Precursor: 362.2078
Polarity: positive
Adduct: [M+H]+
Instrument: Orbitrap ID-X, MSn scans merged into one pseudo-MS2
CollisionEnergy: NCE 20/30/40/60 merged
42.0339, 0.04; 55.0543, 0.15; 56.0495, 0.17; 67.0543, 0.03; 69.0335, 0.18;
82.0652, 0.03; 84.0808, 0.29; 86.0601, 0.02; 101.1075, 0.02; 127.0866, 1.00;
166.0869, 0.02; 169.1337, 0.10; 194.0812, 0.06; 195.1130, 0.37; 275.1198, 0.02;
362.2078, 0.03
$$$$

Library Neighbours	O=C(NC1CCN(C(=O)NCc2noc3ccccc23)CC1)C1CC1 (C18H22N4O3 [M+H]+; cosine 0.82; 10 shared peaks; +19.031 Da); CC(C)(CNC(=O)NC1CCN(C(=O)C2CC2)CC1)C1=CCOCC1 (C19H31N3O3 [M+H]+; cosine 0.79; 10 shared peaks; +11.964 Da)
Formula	C19H27N3O4
Precursor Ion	C19H28N3O4+
Fragments	195.1130 C10H15N2O2+; 127.0866 C6H11N2O+; 84.0808 C5H10N+; 69.0335 C4H5O+; 56.0495 C3H6N+
Smiles	CCOc1cc(NC(=O)N2CCC(NC(=O)C3CC3)CC2)ccc1OC
